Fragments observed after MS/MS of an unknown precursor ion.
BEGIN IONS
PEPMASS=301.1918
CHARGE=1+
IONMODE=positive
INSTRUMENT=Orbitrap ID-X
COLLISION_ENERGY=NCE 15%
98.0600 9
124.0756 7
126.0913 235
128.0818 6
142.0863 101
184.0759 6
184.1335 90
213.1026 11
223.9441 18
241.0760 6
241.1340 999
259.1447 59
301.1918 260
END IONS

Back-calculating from [M+H]+, 301.1918 - 1.0073 yields a neutral mass of 300.1845 Da.
Filtering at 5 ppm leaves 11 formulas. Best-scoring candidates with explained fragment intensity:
C10H26ClFN6O +1.5 ppm, 69%
C9H26FN6O2P +2.1 ppm, 69%
C18H24N2O2 +2.5 ppm, 98%
C8H22F2N8O2 +3.8 ppm, 69%
Under C18H24N2O2, m/z 184.1335 reads as C10H18NO2+; under C8H22F2N8O2 it has no valid formula.
Formula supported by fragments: C18H24N2O2, +2.5 ppm, RDBE 8.
Formulas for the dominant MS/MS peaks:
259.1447 C15H19N2O2+, loss of propene (C3H6)
241.1340 C15H17N2O+, loss of C3H8O
184.1335 C10H18NO2+, loss of C8H7N
142.0863 C7H12NO2+, loss of C11H13N
126.0913 C7H12NO+, loss of C11H13NO
Candidate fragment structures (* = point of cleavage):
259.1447 *OCCCN1C(=O)CCC1c1c[nH]c2ccccc12
241.1340 *CCCN1C(=O)CCC1c1c[nH]c2ccccc12
184.1335 *C1CCC(=O)N1CCCOC(C)C
126.0913 *CCCN1C(=O)CCC1*
The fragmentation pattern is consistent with CC(C)OCCCN1C(=O)CCC1c1c[nH]c2ccccc12, formula C18H24N2O2.
